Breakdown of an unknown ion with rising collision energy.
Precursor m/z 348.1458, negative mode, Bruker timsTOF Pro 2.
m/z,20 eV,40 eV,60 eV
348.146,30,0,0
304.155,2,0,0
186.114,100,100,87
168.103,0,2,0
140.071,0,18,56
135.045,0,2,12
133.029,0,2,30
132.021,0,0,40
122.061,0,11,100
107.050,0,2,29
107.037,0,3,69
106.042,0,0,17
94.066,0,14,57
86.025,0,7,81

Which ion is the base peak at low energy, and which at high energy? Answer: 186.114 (C9H16NO3-) and 122.061 (C7H8NO-), respectively.
adduct	[M-H]-
formula	C18H23NO6
smiles	CCOC1CC(NC(=O)Cc2ccc3c(c2)OCO3)(C(=O)O)C1(C)C
